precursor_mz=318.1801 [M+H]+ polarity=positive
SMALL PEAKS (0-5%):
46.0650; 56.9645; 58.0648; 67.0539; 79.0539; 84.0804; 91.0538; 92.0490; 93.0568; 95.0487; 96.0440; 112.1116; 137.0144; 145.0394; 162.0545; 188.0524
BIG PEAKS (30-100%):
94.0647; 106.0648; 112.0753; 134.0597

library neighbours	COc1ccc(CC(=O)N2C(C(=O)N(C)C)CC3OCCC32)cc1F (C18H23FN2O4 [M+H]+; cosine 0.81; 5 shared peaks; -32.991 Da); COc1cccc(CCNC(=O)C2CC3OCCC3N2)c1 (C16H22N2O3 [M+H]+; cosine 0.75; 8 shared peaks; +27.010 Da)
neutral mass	317.1739
formula	C17H23N3O3
precursor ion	C17H24N3O3+
smiles	c1(CCC(=O)N2C(C(=O)N(C)C)CC3OCCC32)cccnc1
instrument	Orbitrap ID-X
collision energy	NCE 60%
